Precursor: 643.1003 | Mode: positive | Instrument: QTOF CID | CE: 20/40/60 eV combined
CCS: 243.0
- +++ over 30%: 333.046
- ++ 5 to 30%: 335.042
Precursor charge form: [2M+Na]+
Elemental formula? C12H14N4O2S2
What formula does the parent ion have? C24H28N8NaO4S4+
Annotation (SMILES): Cc1cc(S(=O)(=O)Nc2nn(C)c(C)c2C#N)sc1C
Name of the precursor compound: N-(4-cyano-1,5-dimethyl-1H-pyrazol-3-yl)-4,5-dimethylthiophene-2-sulfonamide
